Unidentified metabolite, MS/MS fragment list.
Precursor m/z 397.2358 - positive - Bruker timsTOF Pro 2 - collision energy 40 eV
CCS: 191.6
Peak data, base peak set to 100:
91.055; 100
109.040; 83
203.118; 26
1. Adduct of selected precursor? [M+H]+
2. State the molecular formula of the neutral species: C21H28N6O2
3. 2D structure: Cn1cc(C(=O)N2CCN(C(=O)N3CCN(Cc4ccccc4)CC3)CC2)cn1
